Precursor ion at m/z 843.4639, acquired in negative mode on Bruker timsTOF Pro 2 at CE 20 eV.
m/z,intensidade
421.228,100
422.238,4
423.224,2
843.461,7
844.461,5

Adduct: [2M-H]-
Formula: C21H34N4O3S
